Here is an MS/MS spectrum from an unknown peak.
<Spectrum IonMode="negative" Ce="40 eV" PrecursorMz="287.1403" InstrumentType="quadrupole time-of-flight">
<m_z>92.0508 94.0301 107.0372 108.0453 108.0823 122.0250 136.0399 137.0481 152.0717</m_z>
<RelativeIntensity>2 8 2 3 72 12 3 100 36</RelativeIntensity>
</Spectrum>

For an [M-H]- ion, the uncharged species has mass 287.1403 + 1.0073 = 288.1476 Da.
Got 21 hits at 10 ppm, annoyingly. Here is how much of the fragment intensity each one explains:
C16H20N2O3 +0.6 ppm, 100%
C13H21FN2O4 -3.3 ppm, 100%
C11H21ClN6O +3.6 ppm, 100%
Fragment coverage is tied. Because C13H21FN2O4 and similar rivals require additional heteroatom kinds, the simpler C16H20N2O3 is chosen (+0.6 ppm; RDBE 8).
Top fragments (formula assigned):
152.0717 C8H10NO2-, loss of C8H9NO
137.0481 C7H7NO2-, loss of C9H12NO
136.0399 C7H6NO2-, loss of C9H13NO
108.0823 C7H10N-, loss of C9H9NO3
94.0301 C5H4NO-, loss of C11H15NO2
Our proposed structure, COc1cc(NC(=O)c2cc[nH]c2C(C)C)cc(OC)c1, matches the formula C16H20N2O3.
